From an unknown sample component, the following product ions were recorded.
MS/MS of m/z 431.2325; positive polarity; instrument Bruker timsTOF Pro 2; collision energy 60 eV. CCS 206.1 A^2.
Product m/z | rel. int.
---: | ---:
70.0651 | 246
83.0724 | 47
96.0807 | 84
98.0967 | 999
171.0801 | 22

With [M+H]+ as the ion type, we get M = 431.2325 - 1.0073 = 430.2252.
Formula: C22H31ClN6O, +1.0 ppm, RDBE 10 (one of 109 candidates at 10 ppm).
Here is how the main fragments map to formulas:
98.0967 C6H12N+, loss of C16H20ClN5O
96.0807 C6H10N+, loss of C16H22ClN5O
83.0724 C5H9N+, loss of C17H23ClN5O
70.0651 C4H8N+, loss of C18H24ClN5O; pyrrolinium (proline/pyrrolidine immonium)
Bond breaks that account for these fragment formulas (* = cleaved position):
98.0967 *C1CCN(C)CC1
96.0807 *C1CCN(C)CC1
83.0724 *C1CCN(*)CC1
Everything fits C1CC(N2CCC(N(C)C(=O)c3nc(-n4nc(C)cc4C)ccc3Cl)C2)CCN1C, a C22H31ClN6O molecule.
Stereochemistry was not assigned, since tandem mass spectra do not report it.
